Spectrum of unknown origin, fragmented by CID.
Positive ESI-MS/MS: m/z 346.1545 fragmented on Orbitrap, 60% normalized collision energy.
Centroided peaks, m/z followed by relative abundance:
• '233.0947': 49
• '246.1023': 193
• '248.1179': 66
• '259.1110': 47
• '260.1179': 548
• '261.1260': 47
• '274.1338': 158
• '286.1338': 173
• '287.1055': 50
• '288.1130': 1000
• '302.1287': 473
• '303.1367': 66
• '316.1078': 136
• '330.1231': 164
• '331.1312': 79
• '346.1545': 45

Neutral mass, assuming [M+H]+: 346.1545 - 1.0073 = 345.1472 Da.
Considering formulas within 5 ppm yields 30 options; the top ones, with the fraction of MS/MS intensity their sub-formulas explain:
C11H17F2N9O2 -0.3 ppm, 98%
C13H20F5N3O2 -1.0 ppm, 98%
C21H19N3O2 -1.5 ppm, 100%
C12H21FN7O2P -1.8 ppm, 99%
C10H24FN5O5S -2.9 ppm, 100%
Candidate C21H19N3O2 preferred (-1.5 ppm, RDBE 14); candidates such as C10H24FN5O5S achieve the same coverage only with more heteroatom kinds.
Key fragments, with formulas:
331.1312 C20H17N3O2+, loss of a methyl radical (CH3)
330.1231 C20H16N3O2+, loss of CH4
316.1078 C19H14N3O2+, loss of C2H6
302.1287 C19H16N3O+, loss of C2H4O
288.1130 C18H14N3O+, loss of C3H6O
287.1055 C20H15O2+, loss of CH5N3
286.1338 C19H16N3+, loss of C2H4O2
274.1338 C18H16N3+, loss of C3H4O2
260.1179 C17H14N3+, loss of C4H6O2
Bond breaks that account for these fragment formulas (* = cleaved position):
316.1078 *c1c(-c2ccccc2)nc(N)c(C#N)c1-c1ccc(O)c(OC)c1
288.1130 *c1cc(-c2c(*)c(-c3ccccc3)nc(N)c2C#N)ccc1O
Formula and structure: C21H19N3O2; CCc1c(-c2ccccc2)nc(N)c(C#N)c1-c1ccc(O)c(OC)c1
